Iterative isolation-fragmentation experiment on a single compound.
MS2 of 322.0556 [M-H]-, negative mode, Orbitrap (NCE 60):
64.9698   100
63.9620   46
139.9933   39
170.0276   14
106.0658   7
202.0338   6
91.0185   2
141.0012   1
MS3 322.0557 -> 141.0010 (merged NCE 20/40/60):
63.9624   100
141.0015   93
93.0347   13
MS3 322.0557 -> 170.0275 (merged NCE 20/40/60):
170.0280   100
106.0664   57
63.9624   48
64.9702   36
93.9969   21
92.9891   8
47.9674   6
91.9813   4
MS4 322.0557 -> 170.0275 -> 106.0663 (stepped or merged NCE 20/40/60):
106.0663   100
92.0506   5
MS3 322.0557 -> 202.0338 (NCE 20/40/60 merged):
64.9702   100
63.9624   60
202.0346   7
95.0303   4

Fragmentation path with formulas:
C15H13FNO4S- -(C9H8FNO2)-> C6H5O2S-
C15H13FNO4S- -(C8H5FO2)-> C7H8NO2S- -(O2S)-> C7H8N-
C15H13FNO4S- -(C7H4O2)-> C8H9FNO2S-
Top-ranked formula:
C15H14FNO4S
Putative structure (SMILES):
c1cc(F)ccc1CN(C)S(=O)(=O)c1ccc(C(=O)O)cc1
